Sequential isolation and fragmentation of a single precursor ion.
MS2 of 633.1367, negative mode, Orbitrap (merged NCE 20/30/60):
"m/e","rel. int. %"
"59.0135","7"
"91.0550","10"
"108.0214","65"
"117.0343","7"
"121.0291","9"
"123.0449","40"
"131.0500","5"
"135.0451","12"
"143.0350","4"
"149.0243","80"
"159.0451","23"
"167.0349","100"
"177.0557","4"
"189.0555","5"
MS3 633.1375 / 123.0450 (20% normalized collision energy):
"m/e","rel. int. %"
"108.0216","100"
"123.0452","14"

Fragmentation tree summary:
C30H30ClO13-, minus C23H23ClO11 gives C7H7O2-
Which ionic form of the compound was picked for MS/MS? [M+Cl]-. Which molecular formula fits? C30H30O13. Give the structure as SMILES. O=C1C=CC(O)(CC(=O)OCC2OC(OC(=O)CC3(O)C=CC(=O)C=C3)C(OC(=O)Cc3ccccc3)C(O)C2O)C=C1. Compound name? Jacaglabroside b.
